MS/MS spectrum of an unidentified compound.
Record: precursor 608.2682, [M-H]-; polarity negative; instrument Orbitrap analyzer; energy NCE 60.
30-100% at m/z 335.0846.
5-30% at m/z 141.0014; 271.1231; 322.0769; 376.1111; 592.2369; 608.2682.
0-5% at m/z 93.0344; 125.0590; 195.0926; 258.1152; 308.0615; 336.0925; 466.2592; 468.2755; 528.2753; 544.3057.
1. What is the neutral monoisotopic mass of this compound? 609.2774
2. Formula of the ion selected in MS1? C35H38N5O3S-
3. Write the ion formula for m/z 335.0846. C19H15N2O2S-
4. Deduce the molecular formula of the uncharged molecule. C35H39N5O3S
5. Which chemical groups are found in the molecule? sulfonamide; benzene ring; pyridine
6. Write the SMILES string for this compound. CCn1c(CCCc2ccc(-c3ccc(NS(=O)(=O)c4ccccc4)cn3)cc2)nn(Cc2ccc(C(C)(C)C)cc2)c1=O
